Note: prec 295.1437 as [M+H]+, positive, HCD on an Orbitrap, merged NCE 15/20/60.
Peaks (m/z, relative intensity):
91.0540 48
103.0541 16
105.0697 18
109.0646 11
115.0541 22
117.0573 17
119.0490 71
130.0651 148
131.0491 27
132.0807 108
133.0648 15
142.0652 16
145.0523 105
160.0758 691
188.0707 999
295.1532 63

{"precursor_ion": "C18H19N2O2+", "fragments": "188.0707 C11H10NO2+; 160.0758 C10H10NO+; 145.0523 C9H7NO+; 132.0807 C9H10N+; 130.0651 C9H8N+", "diagnostic_ions": "91.0540 = benzyl/tropylium", "formula": "C18H18N2O2", "smiles": "O=C(CN1CCc2ccccc2C1=O)NCc1ccccc1"}
